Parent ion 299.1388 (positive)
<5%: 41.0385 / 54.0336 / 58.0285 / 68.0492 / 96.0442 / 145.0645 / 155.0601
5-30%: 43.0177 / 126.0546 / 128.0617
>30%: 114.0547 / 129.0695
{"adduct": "[M+H]+", "formula": "C17H18N2O3", "fragments": "129.0695 C10H9+, 128.0617 C10H8+, 126.0546 C6H8NO2+, 114.0547 C5H8NO2+, 43.0177 C2H3O+", "rdbe": "10", "smiles": "Cc1cc(COCC(=O)N2C3CCC2c2ccccc23)no1", "instrument": "Orbitrap ID-X", "collision_energy": "60% (normalized)"}
